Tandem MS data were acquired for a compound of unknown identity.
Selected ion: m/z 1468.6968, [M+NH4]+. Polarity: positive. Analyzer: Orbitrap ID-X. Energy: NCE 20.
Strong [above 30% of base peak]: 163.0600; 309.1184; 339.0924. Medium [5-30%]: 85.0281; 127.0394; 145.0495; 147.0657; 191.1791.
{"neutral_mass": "1450.6616", "precursor_ion": "C68H110NO33+", "fragments": "309.1184 C12H21O9+; 163.0600 C6H11O5+; 147.0657 C6H11O4+; 145.0495 C6H9O4+; 127.0394 C6H7O3+", "formula": "C68H106O33", "rdbe": "16", "class": "Terpene glycosides", "groups": "carboxylic acid; ester; alcohol; glycoside", "smiles": "CC=C(C)C(=O)OC1C(OC(C)=O)C23C(O)OC4(CCC5C6(C)CCC(OC7OC(C(=O)O)C(O)C(OC8OC(CO)C(O)C(O)C8OC8OC(C)C(O)C(O)C8OC8OCC(O)C(O)C8O)C7OC7OC(CO)C(O)C(O)C7O)C(C)(C)C6CCC5(C)C4(C)CC2OC(C)=O)C3CC1(C)C"}
